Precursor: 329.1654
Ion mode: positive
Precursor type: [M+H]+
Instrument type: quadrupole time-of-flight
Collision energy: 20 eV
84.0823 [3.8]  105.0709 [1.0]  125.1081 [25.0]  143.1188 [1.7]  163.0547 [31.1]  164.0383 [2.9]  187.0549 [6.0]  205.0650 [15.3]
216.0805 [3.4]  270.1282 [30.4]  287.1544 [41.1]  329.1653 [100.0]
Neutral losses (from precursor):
C2H2O (ketene) to 287.1544
Identify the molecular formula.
C14H24N4O3S
Which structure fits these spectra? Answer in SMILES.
CC(=O)NC1CCCN(S(=O)(=O)c2cn[nH]c2C(C)(C)C)C1
